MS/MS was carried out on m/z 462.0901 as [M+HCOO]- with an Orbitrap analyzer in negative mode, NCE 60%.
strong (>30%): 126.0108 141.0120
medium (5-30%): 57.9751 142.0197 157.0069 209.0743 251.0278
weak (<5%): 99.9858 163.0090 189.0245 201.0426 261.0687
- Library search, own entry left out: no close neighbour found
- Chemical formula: C20H20ClN3O3S
- Write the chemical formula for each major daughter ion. 57.9751 CNS-
- SMILES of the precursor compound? CNC(=S)N(Cc1ccc(OC)cc1)C1CC(=O)N(c2ccc(Cl)cc2)C1=O
- Which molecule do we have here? N-[1-(4-chlorophenyl)-2,5-dioxo-3-pyrrolidinyl]-N-(4-methoxybenzyl)-N'-methylthiourea
